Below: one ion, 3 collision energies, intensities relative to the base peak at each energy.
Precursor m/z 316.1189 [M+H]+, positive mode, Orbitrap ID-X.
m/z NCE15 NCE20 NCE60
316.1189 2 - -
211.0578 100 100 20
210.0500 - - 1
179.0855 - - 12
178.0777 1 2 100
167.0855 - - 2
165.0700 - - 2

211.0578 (C14H11S+) is most intense at low collision energy but is overtaken by 178.0777 (C14H10+) at high collision energy.
fragments	211.0578 C14H11S+, 179.0855 C14H11+, 178.0777 C14H10+
formula	C18H21NS2
smiles	CN(C)CCSC1c2ccccc2CSc2ccccc21
